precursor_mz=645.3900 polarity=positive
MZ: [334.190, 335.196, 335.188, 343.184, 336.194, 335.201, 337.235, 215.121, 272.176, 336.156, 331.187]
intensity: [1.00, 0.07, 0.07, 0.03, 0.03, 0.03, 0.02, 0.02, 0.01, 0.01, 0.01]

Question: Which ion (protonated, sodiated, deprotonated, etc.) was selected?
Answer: [2M+Na]+
Question: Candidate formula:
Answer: C19H25N3O
Question: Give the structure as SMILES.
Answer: Cc1nc(C(=O)N2CCCC2CC2CCCCC2)ccc1C#N
Question: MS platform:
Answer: Bruker timsTOF Pro 2
Question: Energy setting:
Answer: 40 eV
Question: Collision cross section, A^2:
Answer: 269.6
